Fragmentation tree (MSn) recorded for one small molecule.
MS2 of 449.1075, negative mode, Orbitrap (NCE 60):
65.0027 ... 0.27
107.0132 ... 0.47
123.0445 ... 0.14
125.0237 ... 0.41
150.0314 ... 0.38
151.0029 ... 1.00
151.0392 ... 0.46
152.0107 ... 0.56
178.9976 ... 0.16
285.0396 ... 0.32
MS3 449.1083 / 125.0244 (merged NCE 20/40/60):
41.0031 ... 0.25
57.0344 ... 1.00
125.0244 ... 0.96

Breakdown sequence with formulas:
C21H21O11-, minus C15H16O8 gives C6H5O3-
{"adduct": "[M-H]-", "formula": "C21H22O11", "np_class": "Shikimates and Phenylpropanoids > Flavonoids", "smiles": "CC1OC(OC2C(=O)c3c(O)cc(O)cc3OC2c2ccc(O)c(O)c2)C(O)C(O)C1O"}
